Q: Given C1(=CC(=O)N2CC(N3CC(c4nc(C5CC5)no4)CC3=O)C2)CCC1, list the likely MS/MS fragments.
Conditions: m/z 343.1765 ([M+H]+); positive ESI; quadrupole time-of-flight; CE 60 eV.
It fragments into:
small (below 5%): m/z 77.0394 / 80.0505 / 95.0137 / 104.0506 / 137.0722 / 138.0557 / 149.0728
medium (5-30%): m/z 67.0186 / 84.0456 / 84.0812 / 93.0581 / 96.0466 / 110.0605 / 112.0766 / 139.0878
large (above 30% of base peak): m/z 82.0656 / 94.0662 / 95.0498 / 122.0612 / 140.0716
CCS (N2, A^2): 189.9
